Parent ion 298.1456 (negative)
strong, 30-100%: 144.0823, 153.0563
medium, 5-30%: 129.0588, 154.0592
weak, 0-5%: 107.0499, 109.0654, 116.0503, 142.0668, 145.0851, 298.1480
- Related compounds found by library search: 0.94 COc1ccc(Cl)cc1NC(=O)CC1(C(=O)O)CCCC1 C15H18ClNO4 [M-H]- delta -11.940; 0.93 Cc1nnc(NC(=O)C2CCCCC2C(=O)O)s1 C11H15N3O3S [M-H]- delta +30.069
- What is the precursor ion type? [M-H]-
- Candidate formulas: C13H24F3NOS (-0.6 ppm), C18H21NO3 (+2.4 ppm), C8H19F2N7O3 (+3.8 ppm), C12H23F2NO5 (-5.2 ppm); 25 CHNOPSFCl formulas within 10 ppm
- Chemical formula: C18H21NO3
- Fragment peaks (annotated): 153.0563 C8H9O3-; 144.0823 C10H10N-; 142.0668 C10H8N-; 129.0588 C9H7N-; 109.0654 C7H9O-
- Predicted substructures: carboxylic acid; amide; benzene ring
- Deduced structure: O=C(O)C1CCC(C(=O)N2CC3(CC3)c3ccccc32)CC1
- Record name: (1r,4r)-4-({1',2'-dihydrospiro[cyclopropane-1,3'-indol]-1'-yl}carbonyl)cyclohexane-1-carboxylic acid
- MS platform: Bruker timsTOF Pro 2
- CE: 40 eV
- CCS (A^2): 181.0
